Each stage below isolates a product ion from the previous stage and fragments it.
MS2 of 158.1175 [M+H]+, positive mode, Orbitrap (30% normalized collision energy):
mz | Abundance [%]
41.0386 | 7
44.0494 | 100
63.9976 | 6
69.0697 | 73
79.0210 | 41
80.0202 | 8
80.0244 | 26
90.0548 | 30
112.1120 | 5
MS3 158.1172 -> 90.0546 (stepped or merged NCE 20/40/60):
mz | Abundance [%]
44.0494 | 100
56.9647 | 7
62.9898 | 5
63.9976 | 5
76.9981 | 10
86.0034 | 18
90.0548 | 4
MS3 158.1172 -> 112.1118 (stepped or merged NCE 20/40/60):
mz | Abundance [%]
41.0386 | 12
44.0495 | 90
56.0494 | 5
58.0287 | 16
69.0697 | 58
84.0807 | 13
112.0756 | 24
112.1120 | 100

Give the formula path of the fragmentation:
C8H16NO2+ -(C5H8)-> C3H8NO2+
C8H16NO2+ -(CH2O2)-> C7H14N+
{"formula": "C8H15NO2", "smiles": "CC(NC1CCCC1)C(=O)O"}
